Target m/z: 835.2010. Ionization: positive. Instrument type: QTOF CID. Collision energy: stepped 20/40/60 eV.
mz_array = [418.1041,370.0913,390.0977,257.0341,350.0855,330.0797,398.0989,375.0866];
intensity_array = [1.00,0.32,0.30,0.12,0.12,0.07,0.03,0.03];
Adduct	[2M+H]+
Formula	C18H11F4N7O
Smiles	O=C(Nc1cccc(-c2nnn[nH]2)c1)c1cnn(-c2ccc(F)cc2)c1C(F)(F)F
